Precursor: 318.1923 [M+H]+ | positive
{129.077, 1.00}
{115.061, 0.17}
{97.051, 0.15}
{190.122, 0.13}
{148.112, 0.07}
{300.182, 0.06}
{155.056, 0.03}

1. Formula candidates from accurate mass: C16H23N5O2 (-0.5 ppm), C11H24ClN9 (+2.2 ppm), C11H26F3N5S (-3.4 ppm); 9 CHNOPSFCl formulas within 5 ppm
2. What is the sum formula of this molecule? C16H23N5O2
3. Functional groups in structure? amide, methoxy
4. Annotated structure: C1CCC(CC(=O)Nc2n[nH]c(COC)n2)(n2cccc2)CC1
5. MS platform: Orbitrap ID-X
6. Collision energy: NCE 20%
